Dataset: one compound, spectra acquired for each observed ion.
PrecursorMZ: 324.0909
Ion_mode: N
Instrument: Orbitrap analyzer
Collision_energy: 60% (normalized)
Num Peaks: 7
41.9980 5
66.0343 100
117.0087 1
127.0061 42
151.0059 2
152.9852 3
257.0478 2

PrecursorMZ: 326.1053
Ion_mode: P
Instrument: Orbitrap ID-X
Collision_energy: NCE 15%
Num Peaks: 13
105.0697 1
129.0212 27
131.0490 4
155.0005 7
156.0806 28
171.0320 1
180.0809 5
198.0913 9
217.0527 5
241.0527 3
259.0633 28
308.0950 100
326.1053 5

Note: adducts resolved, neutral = 325.0982 from 324.0909 as [M-H]-, 325.0980 from 326.1053 as [M+H]+.
FORMULA	C18H16ClN3O
FRAGMENTS	from the [M+H]+ precursor, 308.0950 C18H15ClN3+; 259.0633 C14H12ClN2O+; 198.0913 C13H12NO+; 156.0806 C11H10N+; 129.0212 C5H6ClN2+
SMILES	O=C(CC(c1ccccc1)n1cccc1)Nc1ccc(Cl)cn1
